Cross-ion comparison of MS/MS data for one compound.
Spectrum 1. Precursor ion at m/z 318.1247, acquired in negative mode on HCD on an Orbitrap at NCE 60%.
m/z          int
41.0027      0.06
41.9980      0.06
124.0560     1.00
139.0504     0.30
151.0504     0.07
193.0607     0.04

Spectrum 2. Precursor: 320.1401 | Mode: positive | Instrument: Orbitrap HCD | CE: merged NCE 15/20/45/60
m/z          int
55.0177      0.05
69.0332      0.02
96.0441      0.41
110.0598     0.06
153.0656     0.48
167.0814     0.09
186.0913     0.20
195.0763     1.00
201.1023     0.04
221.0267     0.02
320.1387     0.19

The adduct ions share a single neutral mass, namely 319.1320 from 318.1247 as [M-H]-, 319.1328 from 320.1401 as [M+H]+.
Formula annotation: C16H18FN3O3
Identify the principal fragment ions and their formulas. from the [M+H]+ precursor, 195.0763 C9H11N2O3+; 167.0814 C8H11N2O2+; 153.0656 C7H9N2O2+; 55.0177 C3H3O+
Proposed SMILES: c1cc(NC(=O)CCc2c(C)[nH]c(=O)n(C)c2=O)cc(F)c1C
